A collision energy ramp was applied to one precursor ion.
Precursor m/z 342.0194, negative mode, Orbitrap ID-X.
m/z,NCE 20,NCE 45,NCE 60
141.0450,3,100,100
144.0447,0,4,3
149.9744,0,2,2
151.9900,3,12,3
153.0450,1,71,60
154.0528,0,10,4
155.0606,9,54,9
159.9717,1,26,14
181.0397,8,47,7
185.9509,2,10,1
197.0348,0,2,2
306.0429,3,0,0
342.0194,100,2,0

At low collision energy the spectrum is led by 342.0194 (C17H10Cl2N3O-); at high energy, 141.0450 (C9H5N2-) takes over.
Question: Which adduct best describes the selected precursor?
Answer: [M-H]-
Question: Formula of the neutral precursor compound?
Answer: C17H11Cl2N3O
Question: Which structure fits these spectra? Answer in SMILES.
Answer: N#Cc1cn(CC(=O)Nc2cccc(Cl)c2Cl)c2ccccc12
